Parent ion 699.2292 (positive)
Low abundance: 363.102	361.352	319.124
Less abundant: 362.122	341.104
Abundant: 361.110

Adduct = [2M+Na]+
Formula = C17H20ClFN2O2
Rdbe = 8
Instrument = Bruker timsTOF Pro 2
Collision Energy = 60 eV
Ccs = 251.6
